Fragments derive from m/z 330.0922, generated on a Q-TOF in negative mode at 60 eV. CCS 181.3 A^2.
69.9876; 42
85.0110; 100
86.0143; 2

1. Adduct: [M-H]-
2. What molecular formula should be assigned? C16H17N3O3S
3. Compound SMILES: CCc1nnsc1C(=O)NC(C)c1cc2cccc(OC)c2o1
